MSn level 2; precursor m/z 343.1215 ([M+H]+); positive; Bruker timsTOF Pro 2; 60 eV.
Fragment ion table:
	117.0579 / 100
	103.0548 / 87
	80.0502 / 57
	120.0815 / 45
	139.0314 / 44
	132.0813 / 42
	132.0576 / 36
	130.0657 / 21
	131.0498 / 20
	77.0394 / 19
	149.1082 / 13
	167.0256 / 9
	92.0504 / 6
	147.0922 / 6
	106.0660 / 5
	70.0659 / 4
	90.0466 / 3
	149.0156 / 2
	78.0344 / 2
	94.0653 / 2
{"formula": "C19H19ClN2O2", "smiles": "O=C(C1COc2ccc(Cl)cc2C1)N1CCCC1c1ccccn1"}
